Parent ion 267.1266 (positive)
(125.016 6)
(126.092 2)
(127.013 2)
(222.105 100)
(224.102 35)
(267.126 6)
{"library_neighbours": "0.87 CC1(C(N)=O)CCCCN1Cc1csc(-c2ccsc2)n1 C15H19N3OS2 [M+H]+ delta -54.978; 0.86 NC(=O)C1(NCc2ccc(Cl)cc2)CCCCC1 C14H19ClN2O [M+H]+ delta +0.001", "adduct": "[M+H]+", "neutral_mass": "266.1186", "formula": "C14H19ClN2O", "fragments": "222.105 C13H17ClN+, 125.016 C7H6Cl+", "diagnostic_ions": "125.016 = chlorobenzyl", "smiles": "NC(=O)C1(NCc2cccc(Cl)c2)CCCCC1", "instrument": "Bruker timsTOF Pro 2", "collision_energy": "20 eV", "ccs": "163.7"}
